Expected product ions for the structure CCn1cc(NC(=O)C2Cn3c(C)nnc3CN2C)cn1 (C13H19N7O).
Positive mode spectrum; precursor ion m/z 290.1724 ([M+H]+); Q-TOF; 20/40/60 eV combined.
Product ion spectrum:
[290.174,100] (C13H20N7O+)
[179.094,6] (C8H11N4O+)
[166.122,2]
[166.098,5] (C8H12N3O+)
[151.099,39] (C7H11N4+)
[139.099,2] (C6H11N4+)
[134.072,2] (C7H8N3+)
[125.083,6] (C5H9N4+)
[124.088,2] (C6H10N3+)
[122.072,2] (C6H8N3+)
[110.072,12] (C5H8N3+)
[96.056,6] (C4H6N3+)
[84.057,7] (C3H6N3+)
Collision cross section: 172.8
